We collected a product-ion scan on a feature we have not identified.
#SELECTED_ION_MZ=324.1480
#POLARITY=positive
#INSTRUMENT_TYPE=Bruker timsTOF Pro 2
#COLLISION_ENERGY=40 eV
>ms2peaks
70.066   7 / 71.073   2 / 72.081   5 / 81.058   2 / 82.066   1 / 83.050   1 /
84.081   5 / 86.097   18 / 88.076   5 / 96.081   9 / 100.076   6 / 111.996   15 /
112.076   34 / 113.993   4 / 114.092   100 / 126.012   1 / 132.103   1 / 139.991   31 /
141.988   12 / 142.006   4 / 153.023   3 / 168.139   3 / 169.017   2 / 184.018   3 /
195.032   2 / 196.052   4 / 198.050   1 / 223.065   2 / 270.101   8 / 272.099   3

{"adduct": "[M+H]+", "formula": "C16H22ClN3O2", "smiles": "CN1CCOC(CN(CC2CC2)C(=O)c2cncc(Cl)c2)C1"}
